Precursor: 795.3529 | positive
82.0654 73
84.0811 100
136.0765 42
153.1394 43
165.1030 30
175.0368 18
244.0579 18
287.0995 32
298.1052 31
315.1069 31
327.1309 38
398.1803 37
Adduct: [2M+H]+
Neutral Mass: 397.1726
Formula: C18H22F3N5O2
Fragments: 398.1803 C18H23F3N5O2+; 84.0811 C5H10N+; 82.0654 C5H8N+
Groups: amide, secondary amine, benzene ring, piperidine, trifluoromethyl
Smiles: C1CC(n2nnc(C(=O)N(C)Cc3cccc(OC(F)(F)F)c3)c2C)CCN1
Instrument: Bruker timsTOF Pro 2
Collision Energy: 60 eV
Ccs: 276.3
